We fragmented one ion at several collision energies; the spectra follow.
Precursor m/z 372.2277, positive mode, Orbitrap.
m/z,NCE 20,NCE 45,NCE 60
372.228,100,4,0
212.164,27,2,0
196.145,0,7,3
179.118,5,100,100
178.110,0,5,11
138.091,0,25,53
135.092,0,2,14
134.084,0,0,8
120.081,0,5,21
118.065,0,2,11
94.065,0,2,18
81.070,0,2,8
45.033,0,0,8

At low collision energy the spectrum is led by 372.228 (C21H30N3O3+); at high energy, 179.118 (C10H15N2O+) takes over.
Question: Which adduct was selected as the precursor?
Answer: [M+H]+
Question: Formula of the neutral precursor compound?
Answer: C21H29N3O3
Question: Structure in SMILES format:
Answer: Cc1nc2c(n1CCO)CCC(NC(=O)Cc1cccc(OC(C)C)c1)C2
